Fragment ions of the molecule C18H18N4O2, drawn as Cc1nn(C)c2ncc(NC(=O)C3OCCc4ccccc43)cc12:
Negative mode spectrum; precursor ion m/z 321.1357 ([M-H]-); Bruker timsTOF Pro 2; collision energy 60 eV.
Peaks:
+++, above 30% of base peak: 105.0335 [C7H5O-], 146.0596 [C9H8NO-]. ++, 5-30%: 120.0558, 145.0518 [C7H5N4-], 161.0815 [C8H9N4-]. +, below 5%: 115.0546 [C9H7-].
Collision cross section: 183.1
